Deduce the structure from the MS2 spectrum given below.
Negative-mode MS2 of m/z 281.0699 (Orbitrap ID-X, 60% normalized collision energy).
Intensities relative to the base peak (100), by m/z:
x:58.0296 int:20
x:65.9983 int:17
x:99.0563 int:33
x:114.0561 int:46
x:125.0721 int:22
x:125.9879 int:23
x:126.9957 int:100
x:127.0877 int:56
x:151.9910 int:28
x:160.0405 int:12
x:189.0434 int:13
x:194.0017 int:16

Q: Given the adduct [M-H]-, what is the neutral mass? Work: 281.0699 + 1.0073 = 282.0772 Da.
How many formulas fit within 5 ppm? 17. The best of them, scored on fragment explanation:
C13H15ClN2O3 +0.2 ppm, 100%
C12H15N2O4P +0.8 ppm, 100%
C9H16FN2O5P -3.2 ppm, 86%
C7H16ClN6O2P +3.9 ppm, 93%
Explained-intensity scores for C13H15ClN2O3 and C12H15N2O4P are indistinguishable; the molecular formula is C13H15ClN2O3 (+0.2 ppm, RDBE 7).
Sub-formulas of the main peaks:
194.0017 C9H5ClNO2-, loss of C4H9NO
151.9910 C7H3ClNO-, loss of C6H11NO2
127.0877 C6H11N2O-, loss of C7H3ClO2
126.9957 C6H4ClO-, loss of C7H10N2O2
125.9879 C6H3ClO-, loss of C7H11N2O2
125.0721 C6H9N2O-, loss of C7H5ClO2
99.0563 C4H7N2O-, loss of C9H7ClO2
65.9983 C3NO-, loss of C10H14ClNO2
58.0296 C2H4NO-, loss of C11H10ClNO2
Each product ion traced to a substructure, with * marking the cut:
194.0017 *CCN(*)C(=O)c1ccc(O)c(Cl)c1
127.0877 *N1CCCC1C(=O)NC
126.9957 *c1ccc(O)c(Cl)c1
125.9879 *c1ccc(O)c(Cl)c1
Final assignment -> 1-(3-chloro-4-hydroxybenzoyl)-N-methylpyrrolidine-2-carboxamide, C13H15ClN2O3, CNC(=O)C1CCCN1C(=O)c1ccc(O)c(Cl)c1
